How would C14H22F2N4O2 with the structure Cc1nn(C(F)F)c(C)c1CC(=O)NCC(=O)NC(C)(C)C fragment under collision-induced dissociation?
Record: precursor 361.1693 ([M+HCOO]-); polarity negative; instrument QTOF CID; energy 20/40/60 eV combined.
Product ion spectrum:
strong (>30%): 315.164
medium (5-30%): 129.104 155.083
weak (<5%): 185.053
Collision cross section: 183.1
